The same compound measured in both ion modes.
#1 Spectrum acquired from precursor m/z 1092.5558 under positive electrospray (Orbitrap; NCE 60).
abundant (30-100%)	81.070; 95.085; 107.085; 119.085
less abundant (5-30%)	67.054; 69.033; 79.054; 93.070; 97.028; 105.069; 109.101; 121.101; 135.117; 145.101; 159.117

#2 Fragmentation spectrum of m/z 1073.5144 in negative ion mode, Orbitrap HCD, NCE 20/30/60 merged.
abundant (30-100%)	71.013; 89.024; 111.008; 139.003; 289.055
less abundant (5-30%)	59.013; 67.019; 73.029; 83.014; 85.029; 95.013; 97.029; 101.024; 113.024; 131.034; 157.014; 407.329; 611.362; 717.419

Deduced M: 1074.5220 from 1092.5558 as [M+NH4]+, 1074.5217 from 1073.5144 as [M-H]-.
Formula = C52H82O23
Fragments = from the [M+NH4]+ precursor, 97.028 C5H5O2+, 81.070 C6H9+, 69.033 C4H5O+, 67.054 C5H7+
Smiles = C1(O)C(OC2C(C(=O)O)OC(OC3CCC4(C)C(CCC5(C)C4CC=C4C6CC(C)(C)CCC6(C(=O)OC6OC(CO)C(O)C(O)C6O)C(O)CC45C)C3(C)C)C(O)C2OC2OCC(O)(CO)C2O)OCC(O)C1O
